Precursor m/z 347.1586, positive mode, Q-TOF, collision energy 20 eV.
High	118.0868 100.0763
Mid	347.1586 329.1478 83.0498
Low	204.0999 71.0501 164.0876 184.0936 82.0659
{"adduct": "[M+H]+", "precursor_ion": "C16H22F3N2O3+", "formula": "C16H21F3N2O3", "rdbe": "6", "smiles": "C(C)(Cc1ccccc1C(F)(F)F)NC(=O)NCC1(O)CCOC1"}
